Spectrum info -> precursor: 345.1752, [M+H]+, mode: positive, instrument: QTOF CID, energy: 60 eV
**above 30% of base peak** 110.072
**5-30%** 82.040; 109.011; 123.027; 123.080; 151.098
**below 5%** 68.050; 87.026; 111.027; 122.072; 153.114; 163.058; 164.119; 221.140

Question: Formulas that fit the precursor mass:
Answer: C18H30ClO2P (+2.1 ppm), C18H24N4OS (+2.4 ppm), C23H21FN2 (-2.8 ppm), C13H30FN2O3PS (-5.7 ppm), C14H26F2O7 (+9.5 ppm); 49 CHNOPSFCl formulas within 10 ppm
Question: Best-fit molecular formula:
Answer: C18H24N4OS
Question: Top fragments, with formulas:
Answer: 151.098 C7H11N4+, 123.027 C7H7S+, 110.072 C5H8N3+, 109.011 C6H5S+, 82.040 C3H4N3+
Question: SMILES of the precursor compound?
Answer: CC(C)C(Sc1ccccc1)C(=O)N(C)Cc1nnc2n1CCC2
